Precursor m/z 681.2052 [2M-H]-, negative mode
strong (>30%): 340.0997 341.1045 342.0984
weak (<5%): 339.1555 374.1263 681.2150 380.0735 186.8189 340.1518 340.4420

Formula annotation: C15H15N7OS
Write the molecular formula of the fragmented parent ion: C30H29N14O2S2-
Instrument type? Bruker timsTOF Pro 2
Collision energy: 20 eV
Collision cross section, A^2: 261.1
